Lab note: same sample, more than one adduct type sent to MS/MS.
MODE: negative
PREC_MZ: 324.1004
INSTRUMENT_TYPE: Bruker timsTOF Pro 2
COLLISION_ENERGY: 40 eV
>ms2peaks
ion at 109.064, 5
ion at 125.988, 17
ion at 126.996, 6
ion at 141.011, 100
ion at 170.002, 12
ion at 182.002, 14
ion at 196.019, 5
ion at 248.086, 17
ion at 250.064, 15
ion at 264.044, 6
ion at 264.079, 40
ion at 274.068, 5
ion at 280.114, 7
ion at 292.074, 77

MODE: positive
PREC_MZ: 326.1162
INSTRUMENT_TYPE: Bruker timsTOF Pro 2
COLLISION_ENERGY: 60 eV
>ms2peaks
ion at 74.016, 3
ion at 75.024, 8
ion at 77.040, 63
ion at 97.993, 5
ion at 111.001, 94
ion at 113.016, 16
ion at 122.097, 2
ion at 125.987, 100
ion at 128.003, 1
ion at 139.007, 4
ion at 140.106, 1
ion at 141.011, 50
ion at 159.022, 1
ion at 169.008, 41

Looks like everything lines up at 325.1077 from 324.1004 as [M-H]-, 325.1089 from 326.1162 as [M+H]+ neutral.
Formula	C16H20ClNO4
Fragments	from the [M-H]- precursor, 292.074 C15H15ClNO3-; 264.079 C14H15ClNO2-; 248.086 C14H15ClNO-; 141.011 C7H6ClO-; 125.988 C6H3ClO-
Smiles	COc1cc(C(=O)N2CCCCC2CCC(=O)O)ccc1Cl
